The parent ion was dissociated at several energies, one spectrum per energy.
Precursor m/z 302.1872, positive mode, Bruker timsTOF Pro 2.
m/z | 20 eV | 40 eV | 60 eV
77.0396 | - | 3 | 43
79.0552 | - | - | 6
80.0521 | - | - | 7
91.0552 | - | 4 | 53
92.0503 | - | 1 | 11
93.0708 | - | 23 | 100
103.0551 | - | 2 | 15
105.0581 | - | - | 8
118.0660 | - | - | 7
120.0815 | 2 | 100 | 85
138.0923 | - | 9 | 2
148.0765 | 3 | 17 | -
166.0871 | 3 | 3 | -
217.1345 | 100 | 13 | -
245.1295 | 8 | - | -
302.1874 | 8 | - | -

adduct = [M+H]+
fragments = 217.1345 C13H17N2O+, 148.0765 C9H10NO+, 120.0815 C8H10N+, 103.0551 C8H7+, 92.0503 C6H6N+, 91.0552 C7H7+
formula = C17H23N3O2
smiles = CC(C)c1cccc(C(=O)N2CCCC2C(=O)NC2CC2)n1
name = N-cyclopropyl-1-[6-(propan-2-yl)pyridine-2-carbonyl]pyrrolidine-2-carboxamide
